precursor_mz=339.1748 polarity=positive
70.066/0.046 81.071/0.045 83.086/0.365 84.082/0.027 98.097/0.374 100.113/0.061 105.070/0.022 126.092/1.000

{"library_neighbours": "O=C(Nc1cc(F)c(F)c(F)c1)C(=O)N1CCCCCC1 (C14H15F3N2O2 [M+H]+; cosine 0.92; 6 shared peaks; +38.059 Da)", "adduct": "[M+H]+", "candidate_formulas": "C7H22ClF3N10 (+1.7 ppm), C17H26N2O3S (+3.3 ppm), C16H29Cl2FN2 (-4.9 ppm), C18H27O4P (+8.4 ppm); 42 CHNOPSFCl formulas within 10 ppm", "formula": "C17H26N2O3S", "smiles": "O=C(NCCS(=O)(=O)CCc1ccccc1)N1CCCCCC1", "instrument": "Bruker timsTOF Pro 2", "collision_energy": "40 eV"}
